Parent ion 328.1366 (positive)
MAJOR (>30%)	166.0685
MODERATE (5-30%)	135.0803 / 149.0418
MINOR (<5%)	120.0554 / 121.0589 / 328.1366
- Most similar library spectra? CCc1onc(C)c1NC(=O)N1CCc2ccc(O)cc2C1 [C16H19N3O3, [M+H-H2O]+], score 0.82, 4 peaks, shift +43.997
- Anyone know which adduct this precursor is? [M+H-H2O]+
- Which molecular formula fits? C19H23NO3S
- Deduced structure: CCOc1ccc(CC(=O)NCC(O)(c2cccs2)C2CC2)cc1
- Instrument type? Orbitrap ID-X
- Energy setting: 20% (normalized)
